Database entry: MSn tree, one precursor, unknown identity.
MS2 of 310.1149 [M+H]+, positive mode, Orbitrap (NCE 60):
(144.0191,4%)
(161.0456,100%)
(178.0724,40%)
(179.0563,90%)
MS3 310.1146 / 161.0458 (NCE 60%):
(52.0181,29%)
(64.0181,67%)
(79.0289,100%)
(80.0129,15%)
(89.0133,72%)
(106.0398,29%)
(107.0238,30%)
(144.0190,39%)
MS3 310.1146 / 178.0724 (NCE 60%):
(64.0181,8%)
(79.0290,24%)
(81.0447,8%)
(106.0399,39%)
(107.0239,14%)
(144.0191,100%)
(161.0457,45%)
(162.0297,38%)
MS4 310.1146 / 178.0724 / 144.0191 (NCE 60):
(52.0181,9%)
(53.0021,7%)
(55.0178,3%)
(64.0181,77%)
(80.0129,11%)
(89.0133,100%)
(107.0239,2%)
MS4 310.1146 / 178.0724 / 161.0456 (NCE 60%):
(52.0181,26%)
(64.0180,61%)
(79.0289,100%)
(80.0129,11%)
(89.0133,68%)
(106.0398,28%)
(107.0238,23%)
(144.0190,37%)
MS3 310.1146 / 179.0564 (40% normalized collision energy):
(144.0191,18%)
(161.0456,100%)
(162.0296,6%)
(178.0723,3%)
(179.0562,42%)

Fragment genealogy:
C12H16N5O5+, minus C5H11NO4 gives C7H5N4O+
C12H16N5O5+, minus C5H8O4 gives C7H8N5O+, minus H6N2 gives C7H2N3O+
C12H16N5O5+, minus C5H8O4 gives C7H8N5O+, minus H3N gives C7H5N4O+
- Molecular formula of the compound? C12H15N5O5
- Identify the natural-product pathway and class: Carbohydrates > Nucleosides > Purine nucleos(t)ides
- SMILES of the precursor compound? NC(=O)c1cn(C2OC(CO)C(O)C2O)c2ncnc(N)c12
- Compound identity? sangivamycin
